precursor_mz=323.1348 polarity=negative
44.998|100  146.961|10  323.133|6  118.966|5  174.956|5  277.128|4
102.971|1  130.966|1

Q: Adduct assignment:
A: [M+HCOO]-
Q: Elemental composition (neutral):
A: C12H22O7
Q: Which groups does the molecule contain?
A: ketone; alcohol; glycoside
Q: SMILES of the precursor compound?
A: CCC(=O)CCCOC1OC(CO)C(O)C(O)C1O
Q: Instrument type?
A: Orbitrap ID-X, MSn scans merged into one pseudo-MS2
Q: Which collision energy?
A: NCE 15/20/40/60 merged
